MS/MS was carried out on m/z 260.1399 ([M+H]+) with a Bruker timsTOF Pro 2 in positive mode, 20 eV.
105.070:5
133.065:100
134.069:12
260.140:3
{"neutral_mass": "259.1321", "candidate_formulas": "C9H20F3N3S (-1.5 ppm), C14H17N3O2 (+2.1 ppm), C11H21ClF3N (+4.5 ppm), C8H19F2N3O4 (-6.7 ppm); 12 CHNOPSFCl formulas within 10 ppm", "formula": "C14H17N3O2", "groups": "amide; benzene ring", "smiles": "Cc1cc(C)cc(C(=O)N(C)CCc2ncon2)c1"}
